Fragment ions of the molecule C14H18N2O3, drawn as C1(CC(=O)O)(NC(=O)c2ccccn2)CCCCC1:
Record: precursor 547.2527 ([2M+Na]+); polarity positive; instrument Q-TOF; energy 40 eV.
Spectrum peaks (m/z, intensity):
strong (> 30 %): 285.121 [C14H18N2NaO3+]
medium (5–30 %): 145.037 [C6H6N2NaO+] 146.022 [C6H5NNaO2+]
CCS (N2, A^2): 232.2
